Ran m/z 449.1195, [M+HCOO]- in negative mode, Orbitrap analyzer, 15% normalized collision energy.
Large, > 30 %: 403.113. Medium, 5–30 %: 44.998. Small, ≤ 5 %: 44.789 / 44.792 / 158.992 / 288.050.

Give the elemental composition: C20H21FN2O4S
Which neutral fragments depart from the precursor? CH2O2 (formic acid from the adduct) to 403.113
Which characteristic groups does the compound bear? amide; sulfone; methoxy; benzene ring; indole; aryl fluoride
What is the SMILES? COCCCNC(=O)Cn1cc(S(=O)(=O)c2ccc(F)cc2)c2ccccc21
